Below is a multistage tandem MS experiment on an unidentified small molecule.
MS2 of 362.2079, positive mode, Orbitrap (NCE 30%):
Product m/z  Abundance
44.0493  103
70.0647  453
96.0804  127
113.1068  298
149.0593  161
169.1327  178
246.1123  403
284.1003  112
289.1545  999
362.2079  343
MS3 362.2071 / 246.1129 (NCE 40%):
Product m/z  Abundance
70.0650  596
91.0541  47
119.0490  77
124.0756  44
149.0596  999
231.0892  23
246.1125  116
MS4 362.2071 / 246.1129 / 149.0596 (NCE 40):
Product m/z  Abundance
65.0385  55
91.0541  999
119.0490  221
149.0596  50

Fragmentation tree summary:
C19H28N3O4+, minus C5H12N2O gives C14H16NO3+, minus C5H7NO gives C9H9O2+
Adduct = [M+H]+
Formula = C19H27N3O4
Smiles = CC(C(=O)NC1CCN(CC(=O)N(C)C)CC1)c1ccc2c(c1)OCO2
